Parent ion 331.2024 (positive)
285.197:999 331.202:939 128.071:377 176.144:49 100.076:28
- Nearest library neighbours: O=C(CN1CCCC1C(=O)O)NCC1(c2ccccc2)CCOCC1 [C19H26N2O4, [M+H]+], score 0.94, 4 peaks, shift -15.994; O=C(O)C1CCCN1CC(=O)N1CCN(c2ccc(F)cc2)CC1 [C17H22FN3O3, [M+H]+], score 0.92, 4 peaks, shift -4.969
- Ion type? [M+H]+
- Formula: C19H26N2O3
- What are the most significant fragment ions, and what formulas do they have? 285.197 C18H25N2O+, 176.144 C12H18N+, 128.071 C6H10NO2+
- What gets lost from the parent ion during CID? CH2O2 (formic acid (or H2O + CO)) to 285.197
- Any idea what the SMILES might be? O=C(CN1CCCC1C(=O)O)NCC1(c2ccccc2)CCCC1
- Instrument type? Bruker timsTOF Pro 2
- CE: 20 eV
- Collision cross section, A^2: 182.4
